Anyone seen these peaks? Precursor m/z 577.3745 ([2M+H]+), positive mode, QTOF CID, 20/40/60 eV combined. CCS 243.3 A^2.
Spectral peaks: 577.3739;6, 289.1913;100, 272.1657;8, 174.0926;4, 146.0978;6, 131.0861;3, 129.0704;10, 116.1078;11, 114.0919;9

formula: C17H24N2O2
name: 1-(2,5-dimethylmorpholin-4-yl)-2-(1,2,3,4-tetrahydroisoquinolin-5-yl)ethan-1-one
smiles: CC1CN(C(=O)Cc2cccc3c2CCNC3)C(C)CO1
